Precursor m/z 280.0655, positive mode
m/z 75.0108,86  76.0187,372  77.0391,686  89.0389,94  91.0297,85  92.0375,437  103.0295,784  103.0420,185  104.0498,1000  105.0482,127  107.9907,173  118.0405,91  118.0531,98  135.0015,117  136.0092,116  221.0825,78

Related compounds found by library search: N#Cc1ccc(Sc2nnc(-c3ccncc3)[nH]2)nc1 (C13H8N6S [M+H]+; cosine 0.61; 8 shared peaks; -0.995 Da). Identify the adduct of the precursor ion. [M+H]+. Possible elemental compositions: C14H9N5S (+1.3 ppm), C9H13NO9 (-2.9 ppm), C12H11FN3O2P (+3.3 ppm), C8H11F2N5O2S (-6.9 ppm), C10H11F2NO6 (+10.0 ppm); 37 CHNOPSFCl formulas within 10 ppm. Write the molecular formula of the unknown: C14H9N5S. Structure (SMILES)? N#Cc1ccc(Sc2nnc(-c3ccccc3)[nH]2)nc1. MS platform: Bruker timsTOF Pro 2. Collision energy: 60 eV. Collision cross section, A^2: 166.2.
